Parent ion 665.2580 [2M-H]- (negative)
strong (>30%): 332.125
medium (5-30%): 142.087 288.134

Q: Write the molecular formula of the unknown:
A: C16H19N3O5
Q: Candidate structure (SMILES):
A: CC1CC(C(=O)O)CN(C(=O)CCc2nc(-c3ccoc3)no2)C1
Q: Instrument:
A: Bruker timsTOF Pro 2
Q: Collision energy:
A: 20/40 eV combined
Q: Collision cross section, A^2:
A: 249.9
